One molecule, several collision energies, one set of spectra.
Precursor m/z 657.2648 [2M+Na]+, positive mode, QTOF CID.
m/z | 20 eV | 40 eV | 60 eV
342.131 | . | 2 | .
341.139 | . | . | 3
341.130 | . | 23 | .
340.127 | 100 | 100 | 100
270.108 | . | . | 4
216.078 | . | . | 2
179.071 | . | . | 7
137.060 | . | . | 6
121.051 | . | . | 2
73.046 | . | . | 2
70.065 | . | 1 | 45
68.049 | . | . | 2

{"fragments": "340.127 C16H19N3NaO4+; 70.065 C4H8N+", "formula": "C16H19N3O4", "smiles": "COc1ccc(OCCC(=O)N2CCCC2c2ncon2)cc1"}
